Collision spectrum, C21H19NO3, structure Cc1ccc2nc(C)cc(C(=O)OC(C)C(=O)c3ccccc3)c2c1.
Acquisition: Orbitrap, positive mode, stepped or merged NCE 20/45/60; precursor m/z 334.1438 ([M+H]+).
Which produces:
(91.0541, 10.2)
(156.0807, 4.6)
(158.0965, 13.5)
(174.0914, 12.7)
(202.0863, 100.0)
(334.1434, 55.3)
